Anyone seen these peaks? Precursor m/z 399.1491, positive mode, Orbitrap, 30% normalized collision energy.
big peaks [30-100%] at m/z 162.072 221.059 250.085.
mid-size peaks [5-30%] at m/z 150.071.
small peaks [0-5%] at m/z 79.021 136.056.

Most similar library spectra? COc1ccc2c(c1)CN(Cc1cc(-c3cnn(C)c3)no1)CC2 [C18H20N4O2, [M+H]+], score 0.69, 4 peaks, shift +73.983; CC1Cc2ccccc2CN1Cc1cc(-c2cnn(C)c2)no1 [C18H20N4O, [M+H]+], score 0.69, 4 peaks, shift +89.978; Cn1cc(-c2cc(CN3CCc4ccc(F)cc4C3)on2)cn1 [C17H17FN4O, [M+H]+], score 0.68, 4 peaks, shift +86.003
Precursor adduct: [M+H]+
Molecule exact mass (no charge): 398.1418
Candidate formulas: C20H19F5N2O (+0.2 ppm), C21H28Cl2O3 (+0.7 ppm), C17H26ClF3N2OS (+3.0 ppm), C15H23ClN8OS (+3.6 ppm), C9H23Cl2F3N10 (-4.5 ppm); 79 CHNOPSFCl formulas within 5 ppm
So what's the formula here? C20H19F5N2O
Class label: Tryptamines and derivatives
Connectivity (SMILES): Fc1ccc2c(CCNCc3cccc(OCC(F)(F)C(F)F)c3)c[nH]c2c1
Name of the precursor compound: Idalopirdine
